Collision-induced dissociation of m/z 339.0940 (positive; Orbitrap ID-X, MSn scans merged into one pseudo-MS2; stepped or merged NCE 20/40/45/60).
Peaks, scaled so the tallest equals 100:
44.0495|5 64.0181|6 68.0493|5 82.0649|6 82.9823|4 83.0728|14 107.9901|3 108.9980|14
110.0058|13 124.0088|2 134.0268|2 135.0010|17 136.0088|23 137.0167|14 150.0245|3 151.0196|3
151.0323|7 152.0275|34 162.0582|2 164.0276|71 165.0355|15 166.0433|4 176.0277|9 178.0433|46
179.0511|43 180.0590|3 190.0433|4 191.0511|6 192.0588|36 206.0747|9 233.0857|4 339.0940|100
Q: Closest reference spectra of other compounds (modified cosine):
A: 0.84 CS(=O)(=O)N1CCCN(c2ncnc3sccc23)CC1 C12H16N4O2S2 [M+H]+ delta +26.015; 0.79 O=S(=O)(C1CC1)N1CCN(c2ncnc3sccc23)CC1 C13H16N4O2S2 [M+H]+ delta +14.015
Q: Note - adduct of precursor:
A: [M+H]+
Q: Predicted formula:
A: C14H18N4O2S2
Q: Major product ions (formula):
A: 179.0511 C8H9N3S+; 178.0433 C8H8N3S+; 164.0276 C7H6N3S+
Q: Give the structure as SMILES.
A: O=S(=O)(C1CC1)N1CCCN(c2ncnc3sccc23)CC1
